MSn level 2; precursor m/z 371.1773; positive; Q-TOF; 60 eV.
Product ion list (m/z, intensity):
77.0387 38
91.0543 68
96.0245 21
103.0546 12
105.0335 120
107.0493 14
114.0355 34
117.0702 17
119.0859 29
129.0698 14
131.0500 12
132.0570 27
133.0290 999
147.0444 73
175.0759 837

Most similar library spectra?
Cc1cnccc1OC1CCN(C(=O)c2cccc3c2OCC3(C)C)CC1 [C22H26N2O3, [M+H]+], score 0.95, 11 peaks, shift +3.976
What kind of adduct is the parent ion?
[M+H]+
Candidate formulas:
C12H26N4O9 (+0.1 ppm), C21H23FN2O3 (+2.0 ppm), C9H23F5N8S (+3.7 ppm), C21H23F5 (-5.3 ppm), C11H24ClF5N6 (+7.9 ppm); 75 CHNOPSFCl formulas within 10 ppm
What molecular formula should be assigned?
C21H23FN2O3
Which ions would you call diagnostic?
105.0335 = benzoyl, 77.0387 = phenyl
Elucidated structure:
CC1(C)COc2c(C(=O)N3CCC(Oc4ncccc4F)CC3)cccc21
